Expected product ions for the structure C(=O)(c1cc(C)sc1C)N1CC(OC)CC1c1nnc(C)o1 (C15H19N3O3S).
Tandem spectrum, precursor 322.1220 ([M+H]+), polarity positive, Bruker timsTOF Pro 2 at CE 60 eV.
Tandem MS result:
{67.055, 20} C5H7+
{70.996, 28}
{77.040, 170}
{78.047, 95}
{85.012, 29}
{111.027, 538} C6H7S+
{139.022, 1000} C7H7OS+
CCS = 172.0
